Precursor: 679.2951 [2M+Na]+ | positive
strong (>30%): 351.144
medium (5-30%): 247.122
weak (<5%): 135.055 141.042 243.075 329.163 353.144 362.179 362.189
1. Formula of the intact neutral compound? C17H20N4O3
2. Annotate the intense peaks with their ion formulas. 351.144 C17H20N4NaO3+
3. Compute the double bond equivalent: 10
4. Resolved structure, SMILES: Cc1cccc(NC(=O)CN(C)C(=O)c2noc3c2CCCC3)n1
5. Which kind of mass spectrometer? Bruker timsTOF Pro 2
6. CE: 20/40/60 eV combined
7. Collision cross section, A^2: 258.0
